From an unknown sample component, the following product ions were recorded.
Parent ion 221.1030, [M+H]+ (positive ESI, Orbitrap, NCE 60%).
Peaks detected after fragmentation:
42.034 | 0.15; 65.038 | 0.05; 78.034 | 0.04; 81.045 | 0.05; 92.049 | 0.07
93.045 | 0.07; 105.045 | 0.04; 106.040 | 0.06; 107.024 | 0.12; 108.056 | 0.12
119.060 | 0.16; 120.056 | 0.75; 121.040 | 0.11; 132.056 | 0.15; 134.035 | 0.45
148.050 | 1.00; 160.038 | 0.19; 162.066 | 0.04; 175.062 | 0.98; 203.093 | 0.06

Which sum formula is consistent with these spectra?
C10H12N4O2
Give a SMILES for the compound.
CCn1cc(C(=O)O)c(-c2cnn(C)c2)n1
